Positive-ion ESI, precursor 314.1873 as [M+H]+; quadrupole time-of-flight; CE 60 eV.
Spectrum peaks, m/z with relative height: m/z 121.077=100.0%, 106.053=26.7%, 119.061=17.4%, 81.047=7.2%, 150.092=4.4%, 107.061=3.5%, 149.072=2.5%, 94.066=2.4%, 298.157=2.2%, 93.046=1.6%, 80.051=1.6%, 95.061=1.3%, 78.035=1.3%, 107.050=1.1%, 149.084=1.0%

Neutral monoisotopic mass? 313.1790
Precursor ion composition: C18H24N3O2+
Main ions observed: 150.092 C9H12NO+; 121.077 C7H9N2+; 119.061 C7H7N2+; 106.053 C6H6N2+; 81.047 C4H5N2+
Identify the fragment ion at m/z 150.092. C9H12NO+
Neutral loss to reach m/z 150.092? C9H12N2O
Molecular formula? C18H23N3O2
Equivalents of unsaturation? 9
Which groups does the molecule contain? amide, phenol, benzene ring, imidazole
Candidate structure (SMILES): Cc1cc(O)c(C(C)C)cc1NC(=O)C1CCn2ccnc2C1
